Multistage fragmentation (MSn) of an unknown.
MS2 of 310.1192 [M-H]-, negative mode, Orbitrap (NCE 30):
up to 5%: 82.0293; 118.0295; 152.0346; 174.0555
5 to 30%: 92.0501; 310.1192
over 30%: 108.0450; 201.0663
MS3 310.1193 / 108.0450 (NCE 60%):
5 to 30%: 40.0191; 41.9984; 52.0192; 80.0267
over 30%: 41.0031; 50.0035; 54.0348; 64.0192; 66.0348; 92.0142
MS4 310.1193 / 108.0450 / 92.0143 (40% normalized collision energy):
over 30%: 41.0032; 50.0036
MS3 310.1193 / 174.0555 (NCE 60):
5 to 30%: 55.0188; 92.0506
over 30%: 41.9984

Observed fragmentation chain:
C17H16N3O3-, minus C11H10N2O2 gives C6H6NO-, minus CH4 gives C5H2NO-
C17H16N3O3-, minus C7H8N2O gives C10H8NO2-
1. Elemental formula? C17H17N3O3
2. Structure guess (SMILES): Cn1c(C(=O)Nc2ccc(C(=O)NC3CC3)cc2)cccc1=O
